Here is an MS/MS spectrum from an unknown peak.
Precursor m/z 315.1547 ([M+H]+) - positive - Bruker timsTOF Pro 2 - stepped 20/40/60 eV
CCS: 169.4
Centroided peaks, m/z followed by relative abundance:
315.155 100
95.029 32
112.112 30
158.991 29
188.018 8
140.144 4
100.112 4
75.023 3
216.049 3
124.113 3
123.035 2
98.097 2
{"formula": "C15H23FN2O2S", "smiles": "CC1CCCN(CCCNS(=O)(=O)c2ccc(F)cc2)C1", "name": "4-fluoro-N-[3-(3-methylpiperidin-1-yl)propyl]benzene-1-sulfonamide"}
